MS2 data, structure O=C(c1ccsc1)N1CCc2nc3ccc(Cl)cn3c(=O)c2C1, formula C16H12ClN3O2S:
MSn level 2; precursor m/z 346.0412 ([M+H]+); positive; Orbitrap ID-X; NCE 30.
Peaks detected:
DOMINANT, above 30% of base peak:
219.0319 [C11H8ClN2O+]	207.0320 [C10H8ClN2O+]	110.9897 [C5H3OS+]	346.0409 [C16H13ClN3O2S+]
INTERMEDIATE, 5-30%:
191.0369 [C10H8ClN2+]	165.0214 [C8H6ClN2+]
MINOR, below 5%:
237.0427	193.0525 [C10H10ClN2+]
